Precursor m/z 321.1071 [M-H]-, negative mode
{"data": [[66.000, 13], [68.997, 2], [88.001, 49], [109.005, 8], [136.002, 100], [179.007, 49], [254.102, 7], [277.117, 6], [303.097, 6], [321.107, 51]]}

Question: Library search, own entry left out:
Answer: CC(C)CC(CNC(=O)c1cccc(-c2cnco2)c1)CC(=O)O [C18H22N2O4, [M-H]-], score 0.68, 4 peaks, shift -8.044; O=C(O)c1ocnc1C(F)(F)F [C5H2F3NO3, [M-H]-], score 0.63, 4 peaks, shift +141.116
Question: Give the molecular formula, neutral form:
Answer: C13H17F3N2O4
Question: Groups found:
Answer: carboxylic acid, amide, trifluoromethyl
Question: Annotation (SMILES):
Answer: CC(C)CC(CNC(=O)c1ncoc1C(F)(F)F)CC(=O)O
Question: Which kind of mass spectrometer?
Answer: Bruker timsTOF Pro 2
Question: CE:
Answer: 20/40/60 eV combined
Question: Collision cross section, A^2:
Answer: 172.8
